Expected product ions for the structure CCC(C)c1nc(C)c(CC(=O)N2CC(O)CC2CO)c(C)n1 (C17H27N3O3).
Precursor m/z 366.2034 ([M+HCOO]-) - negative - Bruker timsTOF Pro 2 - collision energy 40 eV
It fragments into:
203.119(90) [C12H15N2O-] 177.140(100) [C11H17N2-] 173.073(4) [C10H9N2O-] 116.072(2) [C5H10NO2-] 114.057(3) [C5H8NO2-] 98.062(2) [C5H8NO-]
